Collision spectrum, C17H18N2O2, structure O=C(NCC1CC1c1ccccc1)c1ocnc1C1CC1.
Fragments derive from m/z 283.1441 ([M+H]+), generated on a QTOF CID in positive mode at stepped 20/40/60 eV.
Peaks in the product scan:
- big peaks, >30%: 131.086 [C10H11+], 136.040 [C7H6NO2+], 91.055 [C7H7+], 108.045 [C6H6NO+]
- mid-size peaks, 5-30%: 283.145 [C17H19N2O2+], 165.067 [C8H9N2O2+], 116.063 [C9H8+], 115.055 [C9H7+], 129.071 [C10H9+], 80.050 [C5H6N+], 153.067 [C7H9N2O2+]
- small peaks, <5%: 128.063 [C10H8+], 81.034 [C5H5O+], 103.055 [C8H7+], 109.029, 127.055 [C10H7+]
Collision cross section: 163.5
